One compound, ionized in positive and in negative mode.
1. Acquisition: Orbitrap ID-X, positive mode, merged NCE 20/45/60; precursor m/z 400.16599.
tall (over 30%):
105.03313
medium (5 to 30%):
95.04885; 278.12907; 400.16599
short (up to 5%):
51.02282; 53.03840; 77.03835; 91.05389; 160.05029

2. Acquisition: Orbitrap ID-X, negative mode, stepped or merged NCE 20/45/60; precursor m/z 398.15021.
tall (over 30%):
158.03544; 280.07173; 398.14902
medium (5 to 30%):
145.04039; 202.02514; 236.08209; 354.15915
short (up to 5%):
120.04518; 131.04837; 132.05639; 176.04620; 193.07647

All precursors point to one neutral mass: 399.1587 from 400.16599 as [M+H]+; 399.1575 from 398.15021 as [M-H]-.
FORMULA: C24H21N3O3
FRAGMENTS: from the [M+H]+ precursor, 278.12907 C17H16N3O+; 105.03313 C7H5O+; 91.05389 C7H7+; 77.03835 C6H5+
SMILES: O=C(O)c1ccc2c(c1)nc(NC(=O)c1ccccc1)n2CCCc1ccccc1
